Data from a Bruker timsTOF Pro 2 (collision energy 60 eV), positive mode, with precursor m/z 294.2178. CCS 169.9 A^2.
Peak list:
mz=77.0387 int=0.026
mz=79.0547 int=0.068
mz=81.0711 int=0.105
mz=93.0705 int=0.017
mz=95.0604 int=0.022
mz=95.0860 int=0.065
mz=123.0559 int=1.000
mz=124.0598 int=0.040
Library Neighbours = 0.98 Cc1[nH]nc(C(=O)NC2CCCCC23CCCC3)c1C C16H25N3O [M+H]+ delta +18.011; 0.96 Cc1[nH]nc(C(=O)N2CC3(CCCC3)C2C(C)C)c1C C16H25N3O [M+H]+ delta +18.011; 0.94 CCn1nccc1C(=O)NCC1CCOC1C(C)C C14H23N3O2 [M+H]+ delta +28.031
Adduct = [M+H]+
Formula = C16H27N3O2
Groups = amide, alcohol, pyrazole
Smiles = Cc1[nH]nc(C(=O)NC(C(C)C)C2(CO)CCCC2)c1C
